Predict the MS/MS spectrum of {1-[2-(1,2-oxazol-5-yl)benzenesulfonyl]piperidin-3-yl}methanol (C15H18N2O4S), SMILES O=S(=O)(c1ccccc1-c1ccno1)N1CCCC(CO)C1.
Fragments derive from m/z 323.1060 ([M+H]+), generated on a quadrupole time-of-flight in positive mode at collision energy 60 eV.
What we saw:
LARGE (30-100%) | 84.0808 [C5H10N+]; 89.0392; 96.0814 [C6H10N+]; 116.0501 [C8H6N+]
MEDIUM (5-30%) | 72.0446 [C3H6NO+]; 82.0658 [C5H8N+]; 97.0121 [C5H5S+]; 109.0107; 114.0913 [C6H12NO+]; 125.0066 [C6H5OS+]; 130.0300; 153.0030
CCS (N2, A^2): 161.6
